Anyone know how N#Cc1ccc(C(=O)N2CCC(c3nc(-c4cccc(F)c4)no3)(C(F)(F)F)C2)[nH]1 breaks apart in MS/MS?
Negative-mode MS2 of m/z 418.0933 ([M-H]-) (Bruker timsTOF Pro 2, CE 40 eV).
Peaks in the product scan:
strong (>30%): 91.0304 [C5H3N2-] 146.0363 [C7H4N3O-] 160.0520 [C8H6N3O-] 176.0270 184.0156 204.0219 240.0588 260.0652 300.0768 [C13H10F4N3O-]
medium (5-30%): 128.0255 [C7H2N3-] 133.0212 [C7H2FN2-] 137.0159 139.0317 194.0358 213.0465 [C12H6FN2O-] 254.0542 [C11H7F3N3O-]
CCS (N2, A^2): 193.6
